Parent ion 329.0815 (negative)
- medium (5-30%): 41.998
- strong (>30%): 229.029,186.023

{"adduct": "[M-H]-", "neutral_mass": "330.0886", "candidate_formulas": "C12H24FO3PS2 (-0.2 ppm), C13H18N2O6S (+0.7 ppm), C11H20F2N2O3S2 (+1.3 ppm), C12H23ClO6S (-4.9 ppm); 43 CHNOPSFCl formulas within 5 ppm", "formula": "C13H18N2O6S", "diagnostic_ions": "41.998 = cyanate", "smiles": "COc1ccc(S(=O)(=O)NC(C)(C)CC(=O)O)cc1C(N)=O", "name": "3-(3-carbamoyl-4-methoxybenzenesulfonamido)-3-methylbutanoic acid", "instrument": "Orbitrap ID-X", "collision_energy": "NCE 30%"}
